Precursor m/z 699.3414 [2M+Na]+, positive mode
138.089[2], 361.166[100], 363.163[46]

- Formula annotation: C18H27ClN2O2
- Unsaturation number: 6
- Annotation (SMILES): CC(O)C1CCN(C(=O)NCC(C)(C)Cc2cccc(Cl)c2)C1
- Identify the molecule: N-[3-(3-chlorophenyl)-2,2-dimethylpropyl]-3-(1-hydroxyethyl)pyrrolidine-1-carboxamide
- Which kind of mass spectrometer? Bruker timsTOF Pro 2
- CE: 60 eV
- Collision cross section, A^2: 262.6
